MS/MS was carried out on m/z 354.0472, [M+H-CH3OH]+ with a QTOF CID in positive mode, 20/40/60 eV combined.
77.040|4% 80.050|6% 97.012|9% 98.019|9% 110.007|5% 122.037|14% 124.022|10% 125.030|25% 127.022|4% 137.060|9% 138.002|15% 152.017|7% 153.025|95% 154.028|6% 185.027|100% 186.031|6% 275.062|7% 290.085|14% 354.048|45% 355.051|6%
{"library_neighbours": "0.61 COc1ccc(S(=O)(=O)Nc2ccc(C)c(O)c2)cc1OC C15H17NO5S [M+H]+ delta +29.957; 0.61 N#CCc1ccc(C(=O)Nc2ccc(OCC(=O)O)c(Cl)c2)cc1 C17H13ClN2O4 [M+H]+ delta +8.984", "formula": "C16H19NO6S2", "precursor_ion": "C15H16NO5S2+", "fragments": "185.027 C8H9O3S+; 153.025 C7H7NOS+; 152.017 C7H6NOS+; 138.002 C6H4NOS+; 137.060 C8H9O2+; 125.030 C6H7NS+; 124.022 C6H6NS+; 122.037 C7H6O2+", "smiles": "COC(=O)c1c(NS(=O)(=O)c2cc(OC)cc(OC)c2)sc(C)c1C"}
